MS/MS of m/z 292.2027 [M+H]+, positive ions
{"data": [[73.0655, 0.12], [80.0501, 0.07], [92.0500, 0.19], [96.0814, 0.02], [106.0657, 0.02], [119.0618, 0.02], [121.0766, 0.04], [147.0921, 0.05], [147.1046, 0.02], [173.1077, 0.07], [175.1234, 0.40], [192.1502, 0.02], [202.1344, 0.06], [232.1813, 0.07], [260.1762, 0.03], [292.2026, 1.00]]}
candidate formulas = C9H25N9S (+0.2 ppm), C13H26FN3O3 (-1.4 ppm), C16H25N3O2 (+2.6 ppm), C9H22FN9O (+7.9 ppm); 9 CHNOPSFCl formulas within 10 ppm
formula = C16H25N3O2
fragments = 232.1813 C14H22N3+; 175.1234 C11H15N2+; 173.1077 C11H13N2+; 92.0500 C6H6N+; 73.0655 C4H9O+
smiles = COC(C)(C)C(=O)NC1CCN(Cc2ccncc2)CC1
instrument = Bruker timsTOF Pro 2
collision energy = stepped 20/40/60 eV
ccs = 171.7
